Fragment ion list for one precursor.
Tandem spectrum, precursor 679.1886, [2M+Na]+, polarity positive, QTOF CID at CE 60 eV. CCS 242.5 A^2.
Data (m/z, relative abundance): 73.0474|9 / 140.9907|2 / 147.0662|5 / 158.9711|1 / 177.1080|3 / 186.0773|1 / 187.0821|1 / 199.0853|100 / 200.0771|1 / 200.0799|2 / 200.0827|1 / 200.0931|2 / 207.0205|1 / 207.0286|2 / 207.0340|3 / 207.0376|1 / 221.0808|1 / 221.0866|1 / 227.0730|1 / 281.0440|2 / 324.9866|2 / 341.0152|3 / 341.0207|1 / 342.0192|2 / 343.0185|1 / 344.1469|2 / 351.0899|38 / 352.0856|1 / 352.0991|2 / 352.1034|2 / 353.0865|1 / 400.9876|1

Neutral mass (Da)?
328.0994
Report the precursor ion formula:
C32H32N8NaO4S2+
Formula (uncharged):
C16H16N4O2S
Sum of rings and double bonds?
11
Substructure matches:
amide; aniline nitrogen; benzene ring; thiophene
Molecular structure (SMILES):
c1ccsc1-c1noc(CNc2cccc(C(=O)N(C)C)c2)n1
Identified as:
N,N-dimethyl-3-({[3-(thiophen-2-yl)-1,2,4-oxadiazol-5-yl]methyl}amino)benzamide
